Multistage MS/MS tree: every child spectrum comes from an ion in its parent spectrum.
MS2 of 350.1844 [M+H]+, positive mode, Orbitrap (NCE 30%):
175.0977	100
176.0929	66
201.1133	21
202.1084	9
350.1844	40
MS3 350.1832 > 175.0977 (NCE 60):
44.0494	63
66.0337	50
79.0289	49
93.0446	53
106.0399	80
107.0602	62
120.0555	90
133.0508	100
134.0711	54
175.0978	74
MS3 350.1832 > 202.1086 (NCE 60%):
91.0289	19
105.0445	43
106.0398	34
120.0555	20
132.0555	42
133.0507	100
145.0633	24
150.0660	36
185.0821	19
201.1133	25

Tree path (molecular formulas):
C17H20N9+ -(C8H9N5)-> C9H11N4+
C17H20N9+ -(C7H8N4)-> C10H12N5+
- Composition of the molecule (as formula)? C17H19N9
- Please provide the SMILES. Cc1cc2c(N3CCN(c4ncnc5c4ncn5C)CC3)nccn2n1
